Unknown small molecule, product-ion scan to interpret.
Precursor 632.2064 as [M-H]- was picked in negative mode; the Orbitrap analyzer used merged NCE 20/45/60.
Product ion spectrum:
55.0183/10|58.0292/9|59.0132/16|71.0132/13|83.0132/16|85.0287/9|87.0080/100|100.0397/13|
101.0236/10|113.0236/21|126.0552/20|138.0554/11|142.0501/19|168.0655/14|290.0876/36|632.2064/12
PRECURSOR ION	C23H38NO19-
FRAGMENTS	290.0876 C11H16NO8-; 142.0501 C6H8NO3-; 126.0552 C6H8NO2-; 113.0236 C5H5O3-; 87.0080 C3H3O3-
FORMULA	C23H39NO19
CLASS	Lipids and lipid-like molecules / Fatty Acyls
NAME	3'-Sialyllactose
SMILES	C(OC1OC(CO)C(O)C(OC2(C(=O)O)CC(O)C(NC(C)=O)C(C(O)C(O)CO)O2)C1O)(C(O)CO)C(O)C(O)C=O
